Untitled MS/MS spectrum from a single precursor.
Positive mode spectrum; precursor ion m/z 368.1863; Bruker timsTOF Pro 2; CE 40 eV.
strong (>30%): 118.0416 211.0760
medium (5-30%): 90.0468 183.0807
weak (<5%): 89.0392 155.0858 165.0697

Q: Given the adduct [M+H]+, what is the neutral mass? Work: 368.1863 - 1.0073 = 367.1790 Da.
Considering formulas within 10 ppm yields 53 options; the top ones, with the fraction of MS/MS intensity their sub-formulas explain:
C15H25N7O2S -0.1 ppm, 76%
C13H27FN5O4P +1.5 ppm, 93%
C22H25NO4 +1.8 ppm, 99%
C12H23F2N7O4 +2.9 ppm, 96%
Looks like C22H25NO4 is the answer: fragments fit, +1.8 ppm, RDBE 11.
Identify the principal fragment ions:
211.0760 C14H11O2+, loss of C8H15NO2
183.0807 C13H11O+, loss of C9H15NO3
118.0416 C8H6O+, loss of C14H20NO3
90.0468 C7H6+, loss of C15H20NO4
89.0392 C7H5+, loss of C15H21NO4
Match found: C22H25NO4 / COC(=O)C1(NC(=O)c2ccc(COc3ccccc3)cc2)CCCCC1
